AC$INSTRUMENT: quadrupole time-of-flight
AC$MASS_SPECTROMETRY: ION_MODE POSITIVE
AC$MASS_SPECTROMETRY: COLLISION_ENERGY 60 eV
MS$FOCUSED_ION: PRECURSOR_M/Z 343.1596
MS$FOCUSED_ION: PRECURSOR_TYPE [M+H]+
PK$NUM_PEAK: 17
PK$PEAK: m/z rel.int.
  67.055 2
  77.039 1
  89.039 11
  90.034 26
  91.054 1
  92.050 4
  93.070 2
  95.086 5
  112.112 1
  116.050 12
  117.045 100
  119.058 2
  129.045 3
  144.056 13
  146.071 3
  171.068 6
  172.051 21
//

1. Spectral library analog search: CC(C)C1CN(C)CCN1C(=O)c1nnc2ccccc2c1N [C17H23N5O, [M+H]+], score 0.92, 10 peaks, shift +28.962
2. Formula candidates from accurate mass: C13H26O10 (-0.8 ppm), C18H22N4OS (+2.6 ppm), C15H20F2N4O3 (+5.8 ppm), C19H23N2O2P (+7.6 ppm), C12H27ClN4O3S (+9.0 ppm); 54 CHNOPSFCl formulas within 10 ppm
3. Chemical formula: C18H22N4OS
4. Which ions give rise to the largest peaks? 172.051 C9H6N3O+, 171.068 C9H7N4+, 146.071 C8H8N3+, 144.056 C8H6N3+, 95.086 C7H11+
5. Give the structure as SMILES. Nc1c(C(=O)N2CCSC3(CCCCC3)C2)nnc2ccccc12
6. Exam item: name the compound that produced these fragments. 3-{1-thia-4-azaspiro[5.5]undecane-4-carbonyl}cinnolin-4-amine
